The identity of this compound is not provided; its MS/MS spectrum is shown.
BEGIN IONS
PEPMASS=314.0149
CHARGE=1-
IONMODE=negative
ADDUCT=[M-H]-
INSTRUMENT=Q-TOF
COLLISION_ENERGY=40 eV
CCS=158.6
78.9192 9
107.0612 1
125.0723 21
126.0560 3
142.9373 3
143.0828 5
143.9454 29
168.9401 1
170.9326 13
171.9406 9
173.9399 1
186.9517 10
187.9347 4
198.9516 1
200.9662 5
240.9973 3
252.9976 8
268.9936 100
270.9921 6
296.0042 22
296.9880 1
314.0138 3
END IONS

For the [M-H]- case the neutral comes to 314.0149 + 1.0073 = 315.0222 Da.
Elemental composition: C11H14BrN3O3, +1.0 ppm, RDBE 6.
Main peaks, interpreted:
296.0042 C11H11BrN3O2-, loss of water (H2O)
268.9936 C10H10BrN2O2-, loss of formamide (or NH3 + CO) (CH3NO)
252.9976 C10H10BrN2O-, loss of CH3NO2
186.9517 C5H4BrN2O-, loss of C6H9NO2
171.9406 C5H3BrNO-, loss of C6H10N2O2
170.9326 C5H2BrNO-, loss of C6H11N2O2
143.9454 C4H3BrN-, loss of C7H10N2O3
125.0723 C6H9N2O-, loss of C5H4BrNO2
78.9192 Br-, loss of C11H13N3O3; bromide
Rough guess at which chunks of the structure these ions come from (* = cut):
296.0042 *C1(C(N)=O)CCCN(C(=O)c2cc(Br)c[nH]2)C1
268.9936 *C1(O)CCCN(C(=O)c2cc(Br)c[nH]2)C1
252.9976 *C1(*)CCCN(C(=O)c2cc(Br)c[nH]2)C1
186.9517 *N(*)C(=O)c1cc(Br)c[nH]1
Hence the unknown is C1CCC(O)(C(N)=O)CN1C(=O)c1cc(Br)c[nH]1, corresponding to C11H14BrN3O3.
